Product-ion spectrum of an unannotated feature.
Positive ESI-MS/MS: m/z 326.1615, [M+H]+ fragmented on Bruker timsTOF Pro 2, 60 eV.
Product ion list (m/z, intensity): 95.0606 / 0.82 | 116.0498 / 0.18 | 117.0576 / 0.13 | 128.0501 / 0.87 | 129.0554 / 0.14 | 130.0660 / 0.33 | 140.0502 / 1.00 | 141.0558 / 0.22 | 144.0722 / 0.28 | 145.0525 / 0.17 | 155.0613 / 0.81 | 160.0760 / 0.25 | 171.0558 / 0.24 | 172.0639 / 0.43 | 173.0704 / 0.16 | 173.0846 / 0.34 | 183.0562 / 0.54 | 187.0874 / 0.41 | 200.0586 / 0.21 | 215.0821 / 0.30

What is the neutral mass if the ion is [M+H]+? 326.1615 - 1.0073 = 325.1542 Da.
Within 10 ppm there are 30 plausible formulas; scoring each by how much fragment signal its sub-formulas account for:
C17H19N5O2 +1.1 ppm, 92%
C9H23N7O4S +3.1 ppm, 73%
C15H18F3N5 +8.6 ppm, 82%
The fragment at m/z 183.0562 argues against C15H18F3N5, since only C17H19N5O2 gives a fit, namely C11H7N2O+.
Looks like C17H19N5O2 is the answer: fragments fit, +1.1 ppm, RDBE 11.
My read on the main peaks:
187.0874 C11H11N2O+, loss of C6H9N3O
183.0562 C11H7N2O+, loss of C6H13N3O
155.0613 C10H7N2+, loss of C7H13N3O2
140.0502 C10H6N+, loss of C7H14N4O2
130.0660 C9H8N+, loss of C8H12N4O2
128.0501 C9H6N+, loss of C8H14N4O2
95.0606 C5H7N2+, loss of C12H13N3O2
Structural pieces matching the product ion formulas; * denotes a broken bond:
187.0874 *NCc1cc(OC)nc2ccccc12
183.0562 *C(=O)NCc1cc(*)nc2ccccc12
155.0613 *NCc1cc(*)nc2ccccc12
140.0502 *Cc1cc(*)nc2ccccc12
The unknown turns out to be 1-[(2-methoxyquinolin-4-yl)methyl]-3-[(1-methyl-1H-pyrazol-4-yl)methyl]urea; its formula is C17H19N5O2 and its SMILES is COc1cc(CNC(=O)NCc2cnn(C)c2)c2ccccc2n1.
